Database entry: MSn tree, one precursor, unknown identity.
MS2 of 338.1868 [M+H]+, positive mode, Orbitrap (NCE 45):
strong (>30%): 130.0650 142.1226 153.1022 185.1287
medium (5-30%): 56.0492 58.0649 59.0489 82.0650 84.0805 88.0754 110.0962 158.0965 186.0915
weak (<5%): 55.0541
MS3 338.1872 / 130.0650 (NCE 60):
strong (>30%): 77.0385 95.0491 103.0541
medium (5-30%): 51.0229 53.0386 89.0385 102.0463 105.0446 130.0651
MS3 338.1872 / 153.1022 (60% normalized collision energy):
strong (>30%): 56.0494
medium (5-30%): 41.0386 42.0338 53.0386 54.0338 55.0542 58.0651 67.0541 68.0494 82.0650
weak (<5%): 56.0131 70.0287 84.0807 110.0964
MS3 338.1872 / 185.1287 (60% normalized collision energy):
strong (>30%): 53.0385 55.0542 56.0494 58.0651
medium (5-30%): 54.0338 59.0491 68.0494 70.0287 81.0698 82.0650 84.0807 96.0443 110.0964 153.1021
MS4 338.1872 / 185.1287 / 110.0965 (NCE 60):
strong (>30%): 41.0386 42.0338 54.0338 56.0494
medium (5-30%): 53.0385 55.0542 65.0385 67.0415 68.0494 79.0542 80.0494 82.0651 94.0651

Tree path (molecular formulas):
C17H25FN3O3+, minus C9H12FNO2 gives C8H13N2O+
C17H25FN3O3+, minus C8H8FNO gives C9H17N2O2+, minus C2H5NO2 gives C7H12N+
MolecularFormula:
C17H24FN3O3
Predicted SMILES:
COCCN1CCC(NC(=O)C(=O)Nc2ccc(C)cc2F)CC1
